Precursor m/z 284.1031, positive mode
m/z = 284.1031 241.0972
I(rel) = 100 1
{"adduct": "[M+H]+", "formula": "C15H13N3O3", "precursor_ion": "C15H14N3O3+", "smiles": "Cc1ccc(-n2c(-c3ccc(O)cc3O)n[nH]c2=O)cc1", "instrument": "Orbitrap ID-X", "collision_energy": "NCE 20%"}
